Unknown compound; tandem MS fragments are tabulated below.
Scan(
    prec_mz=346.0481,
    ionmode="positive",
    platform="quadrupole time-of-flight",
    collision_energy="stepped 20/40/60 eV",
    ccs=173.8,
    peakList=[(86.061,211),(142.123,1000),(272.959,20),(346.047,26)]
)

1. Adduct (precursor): [M+H]+
2. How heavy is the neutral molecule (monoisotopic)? 345.0398
3. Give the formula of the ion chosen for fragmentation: C14H21BrNO2S+
4. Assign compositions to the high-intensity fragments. 142.123 C8H16NO+, 86.061 C4H8NO+
5. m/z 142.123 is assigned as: C8H16NO+
6. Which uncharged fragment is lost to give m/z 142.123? C6H5BrOS
7. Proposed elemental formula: C14H20BrNO2S
8. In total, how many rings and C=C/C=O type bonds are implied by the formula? 5
9. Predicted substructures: amide, benzene ring, aryl bromide
10. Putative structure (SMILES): c1cc(Br)ccc1S(=O)CCCC(=O)NCC(C)C
11. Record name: 4-(4-bromobenzenesulfinyl)-N-(2-methylpropyl)butanamide
